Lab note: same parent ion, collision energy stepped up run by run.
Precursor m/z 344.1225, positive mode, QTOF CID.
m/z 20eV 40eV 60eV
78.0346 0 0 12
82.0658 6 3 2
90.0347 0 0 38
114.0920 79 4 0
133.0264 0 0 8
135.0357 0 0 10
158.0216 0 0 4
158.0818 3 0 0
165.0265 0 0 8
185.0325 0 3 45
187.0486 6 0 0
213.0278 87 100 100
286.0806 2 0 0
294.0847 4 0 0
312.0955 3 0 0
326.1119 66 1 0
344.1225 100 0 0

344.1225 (C15H17F3N3O3+) is most intense at low collision energy but is overtaken by 213.0278 (C9H4F3N2O+) at high collision energy.
What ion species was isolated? [M+H]+. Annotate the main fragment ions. 326.1119 C15H15F3N3O2+, 213.0278 C9H4F3N2O+, 185.0325 C8H4F3N2+, 114.0920 C6H12NO+. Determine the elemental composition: C15H16F3N3O3. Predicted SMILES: C1(OC)CC(CO)N(C(=O)c2nc(C(F)(F)F)n3ccccc23)C1.
